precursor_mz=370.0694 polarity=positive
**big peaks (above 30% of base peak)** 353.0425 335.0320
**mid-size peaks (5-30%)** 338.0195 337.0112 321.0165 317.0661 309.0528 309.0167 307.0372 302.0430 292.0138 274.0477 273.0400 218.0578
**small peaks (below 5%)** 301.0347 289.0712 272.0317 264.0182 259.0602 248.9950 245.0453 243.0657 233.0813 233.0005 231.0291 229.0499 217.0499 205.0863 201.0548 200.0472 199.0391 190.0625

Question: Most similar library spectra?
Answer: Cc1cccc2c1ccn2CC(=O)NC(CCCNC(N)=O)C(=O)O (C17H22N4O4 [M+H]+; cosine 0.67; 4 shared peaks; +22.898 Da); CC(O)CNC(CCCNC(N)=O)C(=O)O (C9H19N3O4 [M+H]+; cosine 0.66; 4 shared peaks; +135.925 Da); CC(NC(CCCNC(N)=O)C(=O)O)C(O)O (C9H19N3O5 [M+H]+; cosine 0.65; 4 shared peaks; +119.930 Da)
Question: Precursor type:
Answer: [M+NH4]+
Question: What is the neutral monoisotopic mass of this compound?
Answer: 352.0350
Question: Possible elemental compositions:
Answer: C16H13ClO7 (+1.7 ppm), C20H7F3O3 (+2.4 ppm), C9H15F2O10P (-4.3 ppm); 77 CHNOPSFCl formulas within 5 ppm
Question: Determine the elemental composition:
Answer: C16H13ClO7
Question: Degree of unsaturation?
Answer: 10
Question: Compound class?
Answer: Phenylpropanoids and polyketides / Isocoumarins and derivatives
Question: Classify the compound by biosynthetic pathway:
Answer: Shikimates and Phenylpropanoids > Coumarins > Isocoumarins
Question: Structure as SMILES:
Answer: C1(Cl)=C(OC)C(=O)c2oc(=O)c3c(O)cc(OC)cc3c2C1(C)O
Question: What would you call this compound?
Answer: (1R)-2-chloro-1,7-dihydroxy-3,9-dimethoxy-1-methylbenzo[c]chromene-4,6-dione
Question: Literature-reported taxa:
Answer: Rhizopycnis vagum
Question: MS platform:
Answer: Orbitrap ID-X, MSn scans merged into one pseudo-MS2
Question: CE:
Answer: merged NCE 15/20/40/60
